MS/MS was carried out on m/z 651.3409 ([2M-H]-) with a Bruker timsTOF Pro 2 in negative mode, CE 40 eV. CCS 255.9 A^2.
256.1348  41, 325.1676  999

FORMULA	C18H22N4O2
PRECURSOR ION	C36H43N8O4-
FRAGMENTS	325.1676 C18H21N4O2-; 256.1348 C16H18NO2-
SMILES	O=C(O)C1CC(NCc2ccc(C3CC3)cc2)C(n2ccnn2)C1
NAME	(3R,4S)-3-{[(4-cyclopropylphenyl)methyl]amino}-4-(1H-1,2,3-triazol-1-yl)cyclopentane-1-carboxylic acid
